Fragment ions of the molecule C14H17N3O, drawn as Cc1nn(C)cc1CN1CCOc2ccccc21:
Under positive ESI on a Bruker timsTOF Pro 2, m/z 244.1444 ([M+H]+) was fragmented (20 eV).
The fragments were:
(244.1450,999)[C14H18N3O+] (109.0765,953)[C6H9N2+] (110.0839,214)[C6H10N2+] (148.0765,128)[C9H10NO+] (111.0917,36)[C6H11N2+] (82.0656,22)
